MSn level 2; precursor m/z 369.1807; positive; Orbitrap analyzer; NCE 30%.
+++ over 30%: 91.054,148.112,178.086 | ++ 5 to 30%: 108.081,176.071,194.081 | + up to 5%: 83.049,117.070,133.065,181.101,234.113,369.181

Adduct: [M+H]+
Monoisotopic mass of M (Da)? 368.1736
Formulas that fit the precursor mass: C21H24N2O4 (-0.5 ppm), C18H28ClF3O2 (+1.2 ppm), C14H24N8O2S (-2.4 ppm), C22H20N6 (-4.1 ppm), C18H31ClF2OS (-4.9 ppm); 35 CHNOPSFCl formulas within 5 ppm
State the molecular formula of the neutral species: C21H24N2O4
Present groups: amide; benzene ring
Tentative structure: CC1(C)OC(C(=O)NCc2ccccc2)C(C(=O)NCc2ccccc2)O1
